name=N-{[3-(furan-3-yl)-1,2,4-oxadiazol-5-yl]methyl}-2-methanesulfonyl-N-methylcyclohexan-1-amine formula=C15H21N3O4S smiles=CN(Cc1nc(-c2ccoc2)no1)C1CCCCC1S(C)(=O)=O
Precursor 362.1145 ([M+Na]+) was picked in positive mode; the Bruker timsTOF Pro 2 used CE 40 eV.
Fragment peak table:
strong (>30%): 124.1128 [C8H14N+] 204.1051 [C9H18NO2S+]
medium (5-30%): 79.0527 81.0699 [C6H9+] 189.1029 206.1080
weak (<5%): 93.0726 121.0424 125.1095 201.0603 206.0971
Ion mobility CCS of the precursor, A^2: 180.3
